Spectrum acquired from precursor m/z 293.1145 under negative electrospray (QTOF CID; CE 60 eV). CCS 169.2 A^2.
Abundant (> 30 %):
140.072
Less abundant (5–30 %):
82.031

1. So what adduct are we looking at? [M-H]-
2. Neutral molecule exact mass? 294.1216
3. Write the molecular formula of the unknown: C14H18N2O5
4. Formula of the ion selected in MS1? C14H17N2O5-
5. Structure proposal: Cc1cc(COCC(=O)N2C3CCC(C3)C2C(=O)O)no1
